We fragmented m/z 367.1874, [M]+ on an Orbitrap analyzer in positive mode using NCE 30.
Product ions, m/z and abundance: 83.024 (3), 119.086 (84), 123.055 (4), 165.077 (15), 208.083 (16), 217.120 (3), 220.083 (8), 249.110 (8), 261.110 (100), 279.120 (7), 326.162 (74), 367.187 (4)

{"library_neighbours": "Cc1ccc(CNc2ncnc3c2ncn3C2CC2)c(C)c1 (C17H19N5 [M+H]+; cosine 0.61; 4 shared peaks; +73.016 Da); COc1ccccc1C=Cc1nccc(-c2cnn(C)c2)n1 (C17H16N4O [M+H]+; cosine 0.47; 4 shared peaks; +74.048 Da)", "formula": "C19H23N6O2+", "precursor_ion": "C19H23N6O2+", "fragments": "326.162 C17H20N5O2+; 261.110 C11H13N6O2+; 249.110 C10H13N6O2+; 220.083 C9H10N5O2+; 208.083 C8H10N5O2+; 165.077 C7H9N4O+; 123.055 C6H7N2O+; 119.086 C9H11+", "name": "7-[(2,5-dimethylphenyl)methyl]-3,4,9-trimethyl-5,7,9-trihydro-1H,4H-1,2,4-tria zino[4,3-h]purine-6,8-dione", "smiles": "CC1=NNC2=[N+](C1C)C1C(=O)N(Cc3cc(C)ccc3C)C(=O)N(C)C1=N2"}
